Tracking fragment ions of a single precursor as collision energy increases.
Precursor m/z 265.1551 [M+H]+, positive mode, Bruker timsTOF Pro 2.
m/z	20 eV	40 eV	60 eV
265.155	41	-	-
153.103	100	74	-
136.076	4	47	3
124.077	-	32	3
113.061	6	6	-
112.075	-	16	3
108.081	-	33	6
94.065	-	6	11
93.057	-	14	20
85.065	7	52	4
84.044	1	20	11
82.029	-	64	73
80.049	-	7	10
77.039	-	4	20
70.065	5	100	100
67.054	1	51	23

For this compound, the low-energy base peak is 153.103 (C8H13N2O+) and the high-energy base peak is 70.065 (C4H8N+).
Proposed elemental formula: C14H20N2O3. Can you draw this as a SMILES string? Cc1cc(C2CCCN2C(=O)C2CCCOC2)on1.
